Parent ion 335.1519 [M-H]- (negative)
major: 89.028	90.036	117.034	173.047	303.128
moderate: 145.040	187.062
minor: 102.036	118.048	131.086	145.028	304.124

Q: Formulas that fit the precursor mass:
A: C19H20N4O2 (+1.6 ppm), C11H21F5N4O2 (+2.1 ppm), C17H19F3N4 (+8.9 ppm); 44 CHNOPSFCl formulas within 10 ppm
Q: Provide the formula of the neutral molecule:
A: C19H20N4O2
Q: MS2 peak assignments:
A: 303.128 C18H15N4O-; 187.062 C9H7N4O-; 173.047 C8H5N4O-; 117.034 C8H5O-
Q: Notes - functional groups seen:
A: amide, alcohol, benzene ring, piperidine
Q: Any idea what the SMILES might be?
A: O=C(c1ccc2[nH]nnc2c1)N1CCCC(CO)(c2ccccc2)C1
Q: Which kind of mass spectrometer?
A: Bruker timsTOF Pro 2
Q: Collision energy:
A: 60 eV
Q: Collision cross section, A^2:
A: 187.5
